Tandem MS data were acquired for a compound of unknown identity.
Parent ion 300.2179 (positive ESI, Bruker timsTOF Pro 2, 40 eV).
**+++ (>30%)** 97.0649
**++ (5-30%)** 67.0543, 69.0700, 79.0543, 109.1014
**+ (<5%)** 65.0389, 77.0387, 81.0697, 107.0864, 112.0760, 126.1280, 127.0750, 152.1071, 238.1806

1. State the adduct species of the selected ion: [M+H-2H2O]+
2. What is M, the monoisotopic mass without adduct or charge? 335.2321
3. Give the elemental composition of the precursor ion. C17H26N5+
4. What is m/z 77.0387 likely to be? C6H5+
5. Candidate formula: C17H29N5O2
6. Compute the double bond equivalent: 6
7. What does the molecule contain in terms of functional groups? urea
8. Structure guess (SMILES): CC1CC(CNC(=O)N2CCn3c(C(C)C)nnc3C2C)C(C)O1
